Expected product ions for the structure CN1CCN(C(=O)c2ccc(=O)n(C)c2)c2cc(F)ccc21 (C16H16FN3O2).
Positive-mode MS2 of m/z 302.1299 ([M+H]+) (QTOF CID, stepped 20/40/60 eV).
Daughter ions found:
m/z 302.1302 | 100.0% C16H17FN3O2+; 138.0554 | 19.7% C7H8NO2+; 109.0525 | 10.3% C6H7NO+; 136.0396 | 9.5% C7H6NO2+; 165.0828 | 7.0% C9H10FN2+; 151.0668 | 5.8% C8H8FN2+; 149.0515 | 4.5% C8H6FN2+; 163.0666 | 3.7% C9H8FN2+; 164.0747 | 3.6% C9H9FN2+; 80.0497 | 2.9% C5H6N+; 201.0824 | 2.9% C12H10FN2+; 150.0589 | 2.8% C8H7FN2+; 84.0447 | 2.3% C4H6NO+; 95.0131 | 2.2%; 229.0776 | 2.2% C13H10FN2O+
